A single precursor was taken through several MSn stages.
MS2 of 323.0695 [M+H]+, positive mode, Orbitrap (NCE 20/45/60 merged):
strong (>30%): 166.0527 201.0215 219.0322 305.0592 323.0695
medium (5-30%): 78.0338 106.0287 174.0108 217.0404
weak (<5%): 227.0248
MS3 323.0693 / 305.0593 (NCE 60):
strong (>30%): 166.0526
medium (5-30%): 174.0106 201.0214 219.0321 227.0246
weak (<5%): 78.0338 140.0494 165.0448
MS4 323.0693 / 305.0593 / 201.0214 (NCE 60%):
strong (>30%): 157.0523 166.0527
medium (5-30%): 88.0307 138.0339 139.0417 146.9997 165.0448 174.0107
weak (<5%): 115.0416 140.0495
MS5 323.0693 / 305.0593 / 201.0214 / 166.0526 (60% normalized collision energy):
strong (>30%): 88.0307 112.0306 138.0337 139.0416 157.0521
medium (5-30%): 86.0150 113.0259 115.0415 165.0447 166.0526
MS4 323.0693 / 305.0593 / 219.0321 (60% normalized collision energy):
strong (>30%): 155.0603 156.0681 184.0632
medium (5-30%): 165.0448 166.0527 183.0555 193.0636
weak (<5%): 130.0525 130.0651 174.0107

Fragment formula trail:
C17H12ClN4O+, minus H2O gives C17H10ClN4+, minus C6H4N2 gives C11H6ClN2+, minus Cl gives C11H6N2+
1. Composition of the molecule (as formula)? C17H11ClN4O
2. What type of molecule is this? Indoles and derivatives / Pyridoindoles
3. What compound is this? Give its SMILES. O=C(Nc1cc(Cl)cc2c1[nH]c1cnccc12)c1cccnc1
